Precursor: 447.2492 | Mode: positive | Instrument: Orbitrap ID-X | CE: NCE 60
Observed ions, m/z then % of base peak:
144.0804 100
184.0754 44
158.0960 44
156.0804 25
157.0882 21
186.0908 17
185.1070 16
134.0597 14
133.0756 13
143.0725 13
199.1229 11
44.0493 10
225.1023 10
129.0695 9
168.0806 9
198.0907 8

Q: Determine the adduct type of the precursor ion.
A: [M+H]+
Q: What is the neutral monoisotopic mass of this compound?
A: 446.2430
Q: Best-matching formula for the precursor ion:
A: C25H31N6O2+
Q: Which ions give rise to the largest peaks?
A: 158.0960 C11H12N+; 156.0804 C11H10N+; 144.0804 C10H10N+
Q: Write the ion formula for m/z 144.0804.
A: C10H10N+
Q: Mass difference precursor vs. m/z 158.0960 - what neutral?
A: C14H19N5O2
Q: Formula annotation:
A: C25H30N6O2
Q: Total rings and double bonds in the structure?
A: 14
Q: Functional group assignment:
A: amide, tertiary amine, benzene ring
Q: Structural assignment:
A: Cc1cc(C(=O)NC(C)C)ccc1NC(=O)c1nnn(-c2cccc3c2CCN(C)C3)c1C
